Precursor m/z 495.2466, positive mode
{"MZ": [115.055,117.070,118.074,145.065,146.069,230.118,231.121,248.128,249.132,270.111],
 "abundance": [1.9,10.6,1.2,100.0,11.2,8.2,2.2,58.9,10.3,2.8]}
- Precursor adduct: [2M+H]+
- Enter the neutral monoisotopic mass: 247.1208
- Formula: C14H17NO3
- Structural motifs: carboxylic acid, amide, benzene ring
- What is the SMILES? CC(CNC(=O)c1cccc2c1CCC2)C(=O)O
- Compound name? 3-[(2,3-dihydro-1H-inden-4-yl)formamido]-2-methylpropanoic acid
- Which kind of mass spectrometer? Bruker timsTOF Pro 2
- Collision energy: 20/40/60 eV combined
